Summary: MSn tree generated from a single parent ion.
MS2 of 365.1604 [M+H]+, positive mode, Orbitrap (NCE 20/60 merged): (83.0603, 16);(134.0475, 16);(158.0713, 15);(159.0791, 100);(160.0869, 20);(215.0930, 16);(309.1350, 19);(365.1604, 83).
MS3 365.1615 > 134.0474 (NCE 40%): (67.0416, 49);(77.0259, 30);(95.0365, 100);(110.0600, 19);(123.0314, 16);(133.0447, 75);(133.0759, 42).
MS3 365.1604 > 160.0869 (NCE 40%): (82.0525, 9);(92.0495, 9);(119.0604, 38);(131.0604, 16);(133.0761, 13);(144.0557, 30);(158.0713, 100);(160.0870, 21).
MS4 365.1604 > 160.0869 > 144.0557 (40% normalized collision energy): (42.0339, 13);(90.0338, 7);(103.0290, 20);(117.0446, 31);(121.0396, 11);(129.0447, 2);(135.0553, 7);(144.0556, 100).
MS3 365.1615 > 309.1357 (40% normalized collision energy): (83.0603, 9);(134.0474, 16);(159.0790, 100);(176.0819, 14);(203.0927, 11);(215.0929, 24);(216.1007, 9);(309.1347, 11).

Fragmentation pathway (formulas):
C20H21N4O3+ -(C13H15N2O2)-> C7H6N2O+
C20H21N4O3+ -(C11H11NO3)-> C9H10N3+ -(CH4)-> C8H6N3+
C20H21N4O3+ -(C3H4O)-> C17H17N4O2+
Formula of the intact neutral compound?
C20H20N4O3
Compound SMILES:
Cc1nccn1-c1ccnc(C(=O)NCCc2ccc3c(c2)OCCO3)c1
